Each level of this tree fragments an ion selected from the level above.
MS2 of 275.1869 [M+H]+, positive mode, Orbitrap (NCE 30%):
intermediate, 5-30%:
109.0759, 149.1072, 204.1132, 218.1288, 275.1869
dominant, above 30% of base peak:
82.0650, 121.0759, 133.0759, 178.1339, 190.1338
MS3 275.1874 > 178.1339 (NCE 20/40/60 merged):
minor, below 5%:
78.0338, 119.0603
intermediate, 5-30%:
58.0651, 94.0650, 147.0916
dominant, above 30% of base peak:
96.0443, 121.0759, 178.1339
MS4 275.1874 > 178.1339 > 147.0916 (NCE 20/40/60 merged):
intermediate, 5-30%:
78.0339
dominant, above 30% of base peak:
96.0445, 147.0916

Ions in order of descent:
C15H23N4O+ -(C5H7NO)-> C10H16N3+ -(CH5N)-> C9H11N2+
formula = C15H22N4O
smiles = CN1CCN(c2ncccc2CNC(=O)C2CC2)CC1
